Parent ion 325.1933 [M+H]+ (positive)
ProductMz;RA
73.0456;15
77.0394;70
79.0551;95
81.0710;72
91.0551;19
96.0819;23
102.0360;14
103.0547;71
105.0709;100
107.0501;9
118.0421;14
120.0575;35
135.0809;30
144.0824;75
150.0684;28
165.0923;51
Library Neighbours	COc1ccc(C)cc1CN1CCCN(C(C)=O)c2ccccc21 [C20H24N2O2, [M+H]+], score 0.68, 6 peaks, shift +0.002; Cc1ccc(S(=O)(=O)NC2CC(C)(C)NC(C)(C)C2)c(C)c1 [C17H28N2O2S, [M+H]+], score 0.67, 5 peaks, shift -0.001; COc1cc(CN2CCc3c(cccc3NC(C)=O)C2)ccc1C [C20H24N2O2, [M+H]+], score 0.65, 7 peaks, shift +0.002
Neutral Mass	324.1849
Candidate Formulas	C18H29O3P (+1.8 ppm), C17H25FN2O3 (+3.4 ppm), C15H27F3N2S (+4.1 ppm), C12H26ClFN6O (+6.0 ppm); 29 CHNOPSFCl formulas within 10 ppm
Formula	C17H25FN2O3
Smiles	COc1ccc(C(C)NC(=O)N2CCCC(C)(F)C2)c(OC)c1
Name	N-[(1R)-1-(2,4-dimethoxyphenyl)ethyl]-3-fluoro-3-methylpiperidine-1-carboxamide
Instrument	Bruker timsTOF Pro 2
Collision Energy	60 eV
Ccs	177.7
